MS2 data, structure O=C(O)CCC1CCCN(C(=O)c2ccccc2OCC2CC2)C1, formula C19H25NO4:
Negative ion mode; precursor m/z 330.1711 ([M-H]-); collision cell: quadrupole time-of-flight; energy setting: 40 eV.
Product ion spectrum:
93.035	100 C6H5O-
106.042	13 C7H6O-
120.022	10 C7H4O2-
138.093	23 C8H12NO-
156.103	13 C8H14NO2-
162.059	7
184.078	12 C12H10NO-
200.066	11
202.087	39 C12H12NO2-
212.107	11 C14H14NO-
214.124	58 C14H16NO-
222.090	8
230.117	8
232.134	68 C14H18NO2-
240.105	24 C15H14NO2-
258.116	41 C15H16NO3-
CCS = 187.5
